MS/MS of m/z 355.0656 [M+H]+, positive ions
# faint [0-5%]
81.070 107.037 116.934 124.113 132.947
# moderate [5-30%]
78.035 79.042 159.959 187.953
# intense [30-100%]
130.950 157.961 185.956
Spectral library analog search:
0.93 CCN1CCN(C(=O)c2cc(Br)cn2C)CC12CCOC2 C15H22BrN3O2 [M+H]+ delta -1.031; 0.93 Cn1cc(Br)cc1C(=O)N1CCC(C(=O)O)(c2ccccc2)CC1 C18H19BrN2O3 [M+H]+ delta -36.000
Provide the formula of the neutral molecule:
C15H19BrN2O3
Formula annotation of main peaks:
185.956 C6H5BrNO+; 157.961 C5H5BrN+; 124.113 C8H14N+; 79.042 C5H5N+; 78.035 C5H4N+
Determine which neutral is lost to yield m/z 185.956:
C9H15NO2
Please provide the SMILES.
Cn1cc(Br)cc1C(=O)N1C(C(=O)O)CC2CCCCC21
Instrument:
Bruker timsTOF Pro 2
Which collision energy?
60 eV
Collision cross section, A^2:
172.0
